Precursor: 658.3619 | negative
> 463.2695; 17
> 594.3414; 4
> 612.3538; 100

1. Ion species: [M+HCOO]-
2. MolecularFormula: C36H47N5O4
3. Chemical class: Amino acids, peptides, and analogues
4. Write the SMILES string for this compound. CC(C)(C)NC(=O)C1CN(Cc2cccnc2)CCN1CC(O)CC(Cc1ccccc1)C(=O)NC1c2ccccc2CC1O
5. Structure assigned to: indinavir
6. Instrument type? Orbitrap ID-X
7. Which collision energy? NCE 20%
